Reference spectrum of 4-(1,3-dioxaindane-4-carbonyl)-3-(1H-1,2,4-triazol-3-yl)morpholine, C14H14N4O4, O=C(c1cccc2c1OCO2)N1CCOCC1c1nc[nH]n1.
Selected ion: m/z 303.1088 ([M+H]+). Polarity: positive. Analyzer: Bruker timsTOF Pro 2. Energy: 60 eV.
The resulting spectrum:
65.0393 Th, 20
77.0397 Th, 4
91.0184 Th, 4
93.0340 Th, 6
119.0129 Th, 3
121.0289 Th, 21
149.0239 Th, 100
Ion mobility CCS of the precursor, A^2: 165.8
